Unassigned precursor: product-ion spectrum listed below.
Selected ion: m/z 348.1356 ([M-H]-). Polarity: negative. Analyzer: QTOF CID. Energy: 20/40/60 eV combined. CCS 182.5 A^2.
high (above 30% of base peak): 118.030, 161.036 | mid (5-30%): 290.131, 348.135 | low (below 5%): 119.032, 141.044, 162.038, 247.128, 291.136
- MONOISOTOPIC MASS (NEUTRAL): 349.1426
- Parent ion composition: C20H18N3O3-
- Write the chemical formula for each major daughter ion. 290.131 C18H16N3O-; 161.036 C8H5N2O2-; 118.030 C7H4NO-
- Give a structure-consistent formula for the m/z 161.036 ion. C8H5N2O2-
- Mass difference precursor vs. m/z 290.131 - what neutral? C2H2O2
- What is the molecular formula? C20H19N3O3
- Number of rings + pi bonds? 13
- Present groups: amide; benzene ring
- Structure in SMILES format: O=C(COc1cccc(-c2nnco2)c1)NC(c1ccccc1)C1CC1
